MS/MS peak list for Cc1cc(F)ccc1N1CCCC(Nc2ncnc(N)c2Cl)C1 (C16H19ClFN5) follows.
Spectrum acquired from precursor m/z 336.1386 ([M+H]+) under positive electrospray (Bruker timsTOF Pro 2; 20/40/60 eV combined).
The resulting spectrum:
strong (>30%): 336.1389 192.1193
medium (5-30%): 177.0956 164.0877 149.0645 136.0562 109.0455
weak (<5%): 190.1033 176.0880 162.0719 150.0718 148.0568 138.0724 135.0489
CCS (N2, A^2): 181.3
